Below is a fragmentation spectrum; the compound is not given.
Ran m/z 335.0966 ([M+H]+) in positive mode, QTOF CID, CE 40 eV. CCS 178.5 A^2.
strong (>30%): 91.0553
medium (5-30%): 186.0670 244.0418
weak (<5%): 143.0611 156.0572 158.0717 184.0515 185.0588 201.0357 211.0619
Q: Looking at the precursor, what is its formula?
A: C18H15N4OS+
Q: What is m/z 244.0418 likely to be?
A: C11H8N4OS+
Q: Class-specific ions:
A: 91.0553 = benzyl/tropylium
Q: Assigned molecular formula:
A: C18H14N4OS
Q: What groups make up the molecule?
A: thioether, benzene ring, pyrazole, pyrimidine
Q: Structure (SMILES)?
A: O=c1[nH]c(SCc2ccccc2)nc2c1cnn2-c1ccccc1
